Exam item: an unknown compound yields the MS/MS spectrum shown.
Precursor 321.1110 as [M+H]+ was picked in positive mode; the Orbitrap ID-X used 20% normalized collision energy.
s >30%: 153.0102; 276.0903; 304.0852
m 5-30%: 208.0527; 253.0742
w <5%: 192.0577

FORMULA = C15H17ClN4O2
SMILES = c1ccn(CC(C)(NC(=O)c2ccc(Cl)c(C)c2)C(N)=O)n1
